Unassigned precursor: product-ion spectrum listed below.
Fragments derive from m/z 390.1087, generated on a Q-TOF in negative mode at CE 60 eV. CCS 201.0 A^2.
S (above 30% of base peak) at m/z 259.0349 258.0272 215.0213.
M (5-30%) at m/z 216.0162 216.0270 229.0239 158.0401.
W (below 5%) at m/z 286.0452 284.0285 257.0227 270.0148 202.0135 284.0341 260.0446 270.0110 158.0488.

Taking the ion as [M-H]-, the neutral mass is 390.1087 + 1.0073 = 391.1160 Da.
formula_candidates=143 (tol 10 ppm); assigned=C22H18FN3OS; error=+1.3 ppm; rdbe=15
Working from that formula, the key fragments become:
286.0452 C14H9FN3OS-, loss of C8H8
270.0148 C13H5FN3OS-, loss of C9H12
259.0349 C13H8FN2OS-, loss of C9H9N
258.0272 C13H7FN2OS-, loss of C9H10N
229.0239 C12H6FN2S-, loss of C10H11NO
216.0162 C11H5FN2S-, loss of C11H12NO
Substructures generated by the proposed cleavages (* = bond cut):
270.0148 *N(*)Cc1nc2cc(-c3ccc(F)cc3)sc2c(=O)[nH]1
259.0349 *Cc1nc2cc(-c3ccc(F)cc3)sc2c(=O)[nH]1
258.0272 *Cc1nc2cc(-c3ccc(F)cc3)sc2c(=O)[nH]1
Structure: N1(Cc2nc3cc(-c4ccc(F)cc4)sc3c(=O)[nH]2)CCc2ccccc2C1 (C22H18FN3OS).
